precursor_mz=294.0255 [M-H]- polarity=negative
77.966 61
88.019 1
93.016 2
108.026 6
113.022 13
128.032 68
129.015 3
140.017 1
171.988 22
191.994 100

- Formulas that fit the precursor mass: C12H9NO8 (-0.1 ppm), C10H11F2NO5S (+0.6 ppm), C13H10FNO4S (+4.5 ppm); 52 CHNOPSFCl formulas within 10 ppm
- What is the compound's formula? C10H11F2NO5S
- Identify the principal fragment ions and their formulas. 171.988 C6H3FNO2S-; 113.022 C6H3F2-; 77.966 NO2S-
- Annotation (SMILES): C(C)(O)(CNS(=O)(=O)c1cc(F)ccc1F)C(=O)O
- What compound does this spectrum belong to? 3-(2,5-difluorobenzenesulfonamido)-2-hydroxy-2-methylpropanoic acid
- Instrument: Bruker timsTOF Pro 2
- Which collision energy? 40 eV
- Collision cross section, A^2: 156.1
